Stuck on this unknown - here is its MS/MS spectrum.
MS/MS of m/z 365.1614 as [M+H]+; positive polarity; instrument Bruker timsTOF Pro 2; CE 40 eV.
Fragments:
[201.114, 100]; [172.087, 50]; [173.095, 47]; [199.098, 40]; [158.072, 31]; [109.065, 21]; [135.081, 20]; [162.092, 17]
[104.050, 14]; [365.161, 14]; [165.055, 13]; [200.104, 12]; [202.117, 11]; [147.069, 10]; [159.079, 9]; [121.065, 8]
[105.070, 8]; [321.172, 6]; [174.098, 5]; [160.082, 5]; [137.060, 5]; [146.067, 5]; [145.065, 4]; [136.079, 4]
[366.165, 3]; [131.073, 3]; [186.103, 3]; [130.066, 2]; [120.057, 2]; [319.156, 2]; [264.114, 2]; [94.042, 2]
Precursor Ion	C20H21N4O3+
Formula	C20H20N4O3
Rdbe	13
Groups	carboxylic acid, methoxy, tertiary amine, benzene ring
Smiles	COc1cccc(C(C(=O)O)N2CCn3c(nnc3-c3ccccc3)C2)c1
